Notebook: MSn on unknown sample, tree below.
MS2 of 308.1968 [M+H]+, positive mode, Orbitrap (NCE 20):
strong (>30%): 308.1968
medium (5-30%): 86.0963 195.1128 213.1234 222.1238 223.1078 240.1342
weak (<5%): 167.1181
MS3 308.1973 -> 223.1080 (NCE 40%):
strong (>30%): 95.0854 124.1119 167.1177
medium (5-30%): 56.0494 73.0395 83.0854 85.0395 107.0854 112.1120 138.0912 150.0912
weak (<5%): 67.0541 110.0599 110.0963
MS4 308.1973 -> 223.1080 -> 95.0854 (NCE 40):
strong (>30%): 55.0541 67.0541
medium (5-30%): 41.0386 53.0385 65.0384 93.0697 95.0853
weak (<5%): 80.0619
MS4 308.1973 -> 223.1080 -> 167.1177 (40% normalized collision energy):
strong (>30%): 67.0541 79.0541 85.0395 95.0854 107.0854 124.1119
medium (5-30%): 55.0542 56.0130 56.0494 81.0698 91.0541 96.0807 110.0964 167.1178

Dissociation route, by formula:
C16H26N3O3+ -(C5H11N)-> C11H15N2O3+ -(C4H4N2O3)-> C7H11+
C16H26N3O3+ -(C5H11N)-> C11H15N2O3+ -(C2O2)-> C9H15N2O+
1. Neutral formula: C16H25N3O3
2. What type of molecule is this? Carboxylic acids and derivatives / Amino acids, peptides, and analogues
3. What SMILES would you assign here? CC1CCCCC12NC(=O)N(CC(=O)NC1CCCC1)C2=O
4. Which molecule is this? N-cyclopentyl-2-(6-methyl-2,4-dioxo-1,3-diazaspiro(4.5)decan-3-yl)acetamide
